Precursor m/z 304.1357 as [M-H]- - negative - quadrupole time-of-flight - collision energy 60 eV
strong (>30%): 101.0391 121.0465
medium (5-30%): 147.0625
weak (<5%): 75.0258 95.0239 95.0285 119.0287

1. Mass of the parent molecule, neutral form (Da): 305.1427
2. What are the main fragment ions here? 147.0625 C10H8F-; 121.0465 C8H6F-; 101.0391 C8H5-
3. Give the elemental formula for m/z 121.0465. C8H6F-
4. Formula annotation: C17H20FNO3
5. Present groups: carboxylic acid; amide; benzene ring; pyrrolidine; aryl fluoride
6. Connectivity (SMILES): CC1(C(=O)O)CCN(C(=O)C2(c3cccc(F)c3)CCC2)C1
7. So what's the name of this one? 1-[1-(3-fluorophenyl)cyclobutanecarbonyl]-3-methylpyrrolidine-3-carboxylic acid
